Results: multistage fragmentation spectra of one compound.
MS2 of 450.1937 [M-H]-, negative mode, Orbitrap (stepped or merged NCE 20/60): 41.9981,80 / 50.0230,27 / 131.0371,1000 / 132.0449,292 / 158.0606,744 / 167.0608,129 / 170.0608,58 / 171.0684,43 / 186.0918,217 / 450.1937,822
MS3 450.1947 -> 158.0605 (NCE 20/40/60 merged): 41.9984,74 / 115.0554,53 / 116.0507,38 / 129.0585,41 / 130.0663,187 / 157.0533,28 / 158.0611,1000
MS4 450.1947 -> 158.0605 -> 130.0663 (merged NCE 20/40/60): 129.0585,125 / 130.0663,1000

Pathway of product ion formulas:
C27H24N5O2- -(C17H16N4O)-> C10H8NO- -(CO)-> C9H8N-
What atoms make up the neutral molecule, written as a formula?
C27H25N5O2
Molecular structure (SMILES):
c12ccccc1NC(=O)C2C1CCN(C(=O)c2ccc3c(C)nn(-c4ccccc4)c3n2)CC1
